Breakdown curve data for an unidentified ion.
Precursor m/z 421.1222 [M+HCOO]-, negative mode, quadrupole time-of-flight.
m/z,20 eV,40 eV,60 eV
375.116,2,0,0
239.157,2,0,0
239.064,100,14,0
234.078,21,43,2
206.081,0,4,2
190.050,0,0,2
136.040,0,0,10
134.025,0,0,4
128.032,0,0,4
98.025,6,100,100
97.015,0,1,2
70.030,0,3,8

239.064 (C11H9F2N2O2-) dominates at low energy and 98.025 (C4H4NO2-) at high energy.
- Identify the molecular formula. C19H18F2N2O4
- Give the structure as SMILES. COc1cc(CNC(=O)C2CC(=O)N(c3cc(F)cc(F)c3)C2)ccc1O
